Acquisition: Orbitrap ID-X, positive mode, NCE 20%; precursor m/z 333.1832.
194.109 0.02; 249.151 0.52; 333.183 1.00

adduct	[M+H]+
candidate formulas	C16H21FN6O (-0.5 ppm), C13H27F3N2O2S (+4.2 ppm), C15H25F5O2 (-4.7 ppm); 17 CHNOPSFCl formulas within 5 ppm
formula	C16H21FN6O
fragments	249.151 C13H18FN4+
smiles	n1c(C2CC2)nc(C)c(F)c1N1CCN(Cc2nnc(C)o2)CC1
